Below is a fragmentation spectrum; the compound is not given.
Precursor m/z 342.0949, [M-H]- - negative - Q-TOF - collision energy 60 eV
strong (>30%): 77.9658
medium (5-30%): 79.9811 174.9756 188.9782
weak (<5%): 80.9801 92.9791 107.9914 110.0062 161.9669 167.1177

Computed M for [M-H]-: 342.0949 + 1.0073 = 343.1022
Note: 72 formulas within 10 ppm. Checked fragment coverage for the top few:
C14H21N3O3S2 -0.7 ppm, 100%
C11H19F2N3O5S +2.4 ppm, 100%
C13H16F2N5O2P +3.5 ppm, 100%
C12H26NO4PS2 -5.6 ppm, 96%
Coverage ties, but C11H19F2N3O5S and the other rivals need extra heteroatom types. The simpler C14H21N3O3S2 is right (-0.7 ppm; RDBE 6).
Breaking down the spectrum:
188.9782 C5H5N2O2S2-, loss of C9H15NO
174.9756 C5H5NO2S2-, loss of C9H15N2O
110.0062 C5H4NS-, loss of C9H16N2O3S
79.9811 H2NO2S-, loss of C14H18N2OS
77.9658 NO2S-, loss of C14H20N2OS
Here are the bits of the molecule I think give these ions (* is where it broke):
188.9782 *NCc1ccc(S(N)(=O)=O)s1
174.9756 *Cc1ccc(S(N)(=O)=O)s1
110.0062 *NCc1ccc(*)s1
79.9811 *S(N)(=O)=O
The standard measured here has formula C14H21N3O3S2 and structure NS(=O)(=O)c1ccc(CNC(=O)C(C2CC2)N2CCCC2)s1.
